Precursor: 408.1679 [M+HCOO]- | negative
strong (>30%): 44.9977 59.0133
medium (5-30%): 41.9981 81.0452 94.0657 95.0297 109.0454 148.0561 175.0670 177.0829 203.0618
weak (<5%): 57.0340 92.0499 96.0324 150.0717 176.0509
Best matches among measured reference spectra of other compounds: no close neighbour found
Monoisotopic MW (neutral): 363.1707
Identify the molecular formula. C17H22FN5O3
Determine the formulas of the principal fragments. 109.0454 C7H6F-; 95.0297 C6H4F-; 81.0452 C4H5N2-; 59.0133 C2H3O2-; 41.9981 CNO-
Putative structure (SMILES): Cc1c(NC(=O)N2CC(C)OC(CO)C2)nnn1Cc1cccc(F)c1
Instrument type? Orbitrap ID-X
CE: 60% (normalized)
